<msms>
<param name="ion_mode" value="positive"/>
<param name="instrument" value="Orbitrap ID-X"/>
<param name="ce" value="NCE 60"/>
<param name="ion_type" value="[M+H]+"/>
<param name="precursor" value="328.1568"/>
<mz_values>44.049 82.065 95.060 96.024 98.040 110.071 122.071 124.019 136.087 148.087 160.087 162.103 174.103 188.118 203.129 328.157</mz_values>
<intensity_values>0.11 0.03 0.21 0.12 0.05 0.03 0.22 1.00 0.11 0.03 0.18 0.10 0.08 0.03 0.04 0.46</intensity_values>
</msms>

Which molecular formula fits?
C17H18FN5O
Identify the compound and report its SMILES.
n1cnc(N2CC3CN(C(=O)c4ccncc4F)CC3C2)cc1C
